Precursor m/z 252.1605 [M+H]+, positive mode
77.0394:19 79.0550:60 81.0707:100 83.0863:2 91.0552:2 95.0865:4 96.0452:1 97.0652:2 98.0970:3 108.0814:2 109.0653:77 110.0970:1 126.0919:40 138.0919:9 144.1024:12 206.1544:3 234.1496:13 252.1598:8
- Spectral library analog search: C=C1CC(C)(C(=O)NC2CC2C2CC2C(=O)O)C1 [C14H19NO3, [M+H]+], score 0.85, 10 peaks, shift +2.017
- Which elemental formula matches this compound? C14H21NO3
- Does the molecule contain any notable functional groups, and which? carboxylic acid, amide
- 2D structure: O=C(O)C(CNC(=O)C1CC2(CC2)C1)CC1CC1
- Instrument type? Bruker timsTOF Pro 2
- Collision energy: 20/40/60 eV combined
